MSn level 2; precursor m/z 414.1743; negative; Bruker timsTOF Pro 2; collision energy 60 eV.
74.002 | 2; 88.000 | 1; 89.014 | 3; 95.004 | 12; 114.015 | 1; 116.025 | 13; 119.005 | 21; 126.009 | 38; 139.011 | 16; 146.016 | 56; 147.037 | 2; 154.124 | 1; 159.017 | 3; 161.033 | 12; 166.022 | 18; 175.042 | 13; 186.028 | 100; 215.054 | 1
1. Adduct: [M+HCOO]-
2. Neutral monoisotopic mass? 369.1776
3. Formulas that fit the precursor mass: C13H27N3O9 (+3.7 ppm), C17H22F3N5O (-4.2 ppm), C13H26F2N5O3P (+5.3 ppm), C15H27F3N3O2P (-8.7 ppm); 56 CHNOPSFCl formulas within 10 ppm
4. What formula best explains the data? C17H22F3N5O
5. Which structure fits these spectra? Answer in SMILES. CCCC1(CNC(=O)NCc2nnc3ccc(C(F)(F)F)cn23)CCC1
